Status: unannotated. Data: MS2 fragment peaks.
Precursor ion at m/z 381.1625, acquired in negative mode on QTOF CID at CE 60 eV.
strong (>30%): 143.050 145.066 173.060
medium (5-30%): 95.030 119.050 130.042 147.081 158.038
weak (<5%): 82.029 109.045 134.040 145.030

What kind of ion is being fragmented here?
[M-H]-
What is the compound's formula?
C22H23FN2O3
Give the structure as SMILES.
O=C1CN(C(=O)C2CCCc3c(O)cccc32)CCN1Cc1cccc(F)c1
